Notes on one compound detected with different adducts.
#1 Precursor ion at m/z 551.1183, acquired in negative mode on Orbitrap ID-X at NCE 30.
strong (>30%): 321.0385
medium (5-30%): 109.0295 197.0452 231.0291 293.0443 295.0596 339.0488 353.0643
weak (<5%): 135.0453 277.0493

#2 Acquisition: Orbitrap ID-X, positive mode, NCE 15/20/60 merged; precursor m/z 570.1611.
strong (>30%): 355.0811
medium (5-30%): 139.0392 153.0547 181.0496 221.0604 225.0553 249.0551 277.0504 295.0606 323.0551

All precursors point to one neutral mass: 552.1256 from 551.1183 as [M-H]-; 552.1273 from 570.1611 as [M+NH4]+.
- What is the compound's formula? C28H24O12
- For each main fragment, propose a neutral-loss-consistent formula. from the [M+NH4]+ precursor, 355.0811 C19H15O7+, 295.0606 C17H11O5+, 249.0551 C16H9O3+, 221.0604 C15H9O2+, 153.0547 C8H9O3+
- Based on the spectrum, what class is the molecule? 2-arylbenzofuran flavonoids
- Compound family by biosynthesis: Shikimates and Phenylpropanoids / Lignans
- Deduced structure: COC(=O)C1c2c(C=CC(=O)OC(Cc3ccc(O)c(O)c3)C(=O)O)ccc(O)c2OC1c1ccc(O)c(O)c1
- Library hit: Monomethyl lithospermate
